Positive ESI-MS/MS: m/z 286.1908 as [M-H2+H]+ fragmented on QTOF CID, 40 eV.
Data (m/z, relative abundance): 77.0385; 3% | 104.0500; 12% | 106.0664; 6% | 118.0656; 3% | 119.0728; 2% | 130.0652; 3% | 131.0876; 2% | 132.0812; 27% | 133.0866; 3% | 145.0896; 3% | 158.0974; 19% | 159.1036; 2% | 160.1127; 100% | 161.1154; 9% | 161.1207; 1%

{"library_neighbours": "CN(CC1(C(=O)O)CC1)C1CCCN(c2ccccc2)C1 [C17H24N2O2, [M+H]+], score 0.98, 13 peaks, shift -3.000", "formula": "C17H25N3O", "fragments": "160.1127 C11H14N+, 158.0974 C11H12N+, 132.0812 C9H10N+, 106.0664 C7H8N+, 104.0500 C7H6N+", "diagnostic_ions": "77.0385 = phenyl", "smiles": "CC1(C)CNC(=O)C1NCC1CCCN1c1ccccc1"}
